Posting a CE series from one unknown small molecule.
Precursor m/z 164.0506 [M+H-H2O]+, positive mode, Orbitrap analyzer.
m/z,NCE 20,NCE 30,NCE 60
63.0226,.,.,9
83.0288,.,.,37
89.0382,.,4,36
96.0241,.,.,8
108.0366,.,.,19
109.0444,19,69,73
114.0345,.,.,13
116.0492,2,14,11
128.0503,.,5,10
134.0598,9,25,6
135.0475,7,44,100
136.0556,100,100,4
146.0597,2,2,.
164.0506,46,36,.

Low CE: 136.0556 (C8H7FN+) most intense. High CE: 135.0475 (C8H6FN+) most intense.
Identify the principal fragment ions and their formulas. 136.0556 C8H7FN+; 135.0475 C8H6FN+; 116.0492 C8H6N+; 108.0366 C7H5F+
What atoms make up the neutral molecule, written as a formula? C9H8FNO2
Putative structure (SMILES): O=C(O)C1(c2ccc(F)cn2)CC1
